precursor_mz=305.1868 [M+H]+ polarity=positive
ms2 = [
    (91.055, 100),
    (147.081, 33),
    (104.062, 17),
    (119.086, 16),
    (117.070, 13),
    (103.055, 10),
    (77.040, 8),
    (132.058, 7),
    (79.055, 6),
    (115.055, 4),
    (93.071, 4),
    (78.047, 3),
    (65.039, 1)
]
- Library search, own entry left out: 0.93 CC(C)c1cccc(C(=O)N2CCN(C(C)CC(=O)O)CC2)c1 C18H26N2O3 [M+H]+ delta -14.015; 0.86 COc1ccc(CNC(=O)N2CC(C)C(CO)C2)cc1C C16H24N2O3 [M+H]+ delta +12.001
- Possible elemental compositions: C14H25FN2O4 (-1.0 ppm), C15H29O4P (-2.7 ppm), C17H24N2O3 (+2.7 ppm), C11H25N6O2P (+6.1 ppm); 16 CHNOPSFCl formulas within 10 ppm
- Elemental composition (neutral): C17H24N2O3
- Anything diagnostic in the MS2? 91.055 = benzyl/tropylium, 77.040 = phenyl
- Molecular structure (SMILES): c1(C(C)C)ccc(C(=O)N2CCCN(CC(=O)O)CC2)cc1
- MS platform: Bruker timsTOF Pro 2
- Collision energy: 60 eV
- CCS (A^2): 176.8
